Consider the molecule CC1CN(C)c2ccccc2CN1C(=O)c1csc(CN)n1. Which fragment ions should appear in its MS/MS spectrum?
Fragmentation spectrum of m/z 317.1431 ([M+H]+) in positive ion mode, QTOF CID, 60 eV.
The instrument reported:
83.991:12 91.055:14 111.002:25 111.986:38 130.066:16 141.024:48 144.082:100 145.089:75
CCS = 171.0
